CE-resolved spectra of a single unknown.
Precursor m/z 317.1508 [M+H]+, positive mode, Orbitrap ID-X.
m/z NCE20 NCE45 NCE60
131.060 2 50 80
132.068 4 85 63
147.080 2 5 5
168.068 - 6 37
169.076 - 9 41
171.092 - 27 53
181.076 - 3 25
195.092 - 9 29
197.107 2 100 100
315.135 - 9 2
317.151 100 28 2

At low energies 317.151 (C18H17N6+) dominates the spectrum; 197.107 (C13H13N2+) does so at high energies.
1. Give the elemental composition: C18H16N6
2. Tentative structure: N#Cc1ccnc(N2CCC(c3ccc4cccnc4n3)CC2)n1
3. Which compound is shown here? 2-[4-(1,8-naphthyridin-2-yl)piperidin-1-yl]pyrimidine-4-carbonitrile
